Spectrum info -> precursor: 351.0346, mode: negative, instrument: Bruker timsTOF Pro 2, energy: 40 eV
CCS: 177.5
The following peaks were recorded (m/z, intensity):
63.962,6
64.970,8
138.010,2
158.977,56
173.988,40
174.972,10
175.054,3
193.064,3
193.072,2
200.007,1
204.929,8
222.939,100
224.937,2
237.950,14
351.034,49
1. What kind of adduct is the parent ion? [M-H]-
2. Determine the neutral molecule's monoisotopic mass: 352.0415
3. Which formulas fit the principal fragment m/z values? 237.950 C7H6Cl2NO2S-; 222.939 C7H5Cl2O2S-; 204.929 C7H3Cl2OS-; 158.977 C7H5Cl2-; 64.970 HO2S-
4. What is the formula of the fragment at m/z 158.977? C7H5Cl2-
5. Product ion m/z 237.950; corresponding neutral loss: C6H11NO
6. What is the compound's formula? C13H18Cl2N2O3S
7. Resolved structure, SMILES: Cc1cc(Cl)c(Cl)cc1S(=O)(=O)NCCN1CCOCC1
